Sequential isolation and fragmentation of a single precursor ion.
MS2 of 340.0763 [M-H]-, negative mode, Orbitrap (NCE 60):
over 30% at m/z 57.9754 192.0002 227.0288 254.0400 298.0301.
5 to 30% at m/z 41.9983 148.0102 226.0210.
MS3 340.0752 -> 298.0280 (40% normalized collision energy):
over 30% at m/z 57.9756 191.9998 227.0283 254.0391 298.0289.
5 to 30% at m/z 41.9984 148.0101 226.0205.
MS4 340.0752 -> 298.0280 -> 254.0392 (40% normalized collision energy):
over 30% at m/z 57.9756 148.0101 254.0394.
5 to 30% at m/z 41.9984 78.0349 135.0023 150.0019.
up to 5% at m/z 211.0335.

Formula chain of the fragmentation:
C17H14N3O3S- -(C3H6)-> C14H8N3O3S- -(CO2)-> C13H8N3OS-
{"formula": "C17H15N3O3S", "smiles": "CC(C)OC(=O)c1ccc2nc(NC(=O)c3cccnc3)sc2c1", "name": "isopropyl 2-[(3-pyridinylcarbonyl)amino]-1,3-benzothiazole-6-carboxylate"}
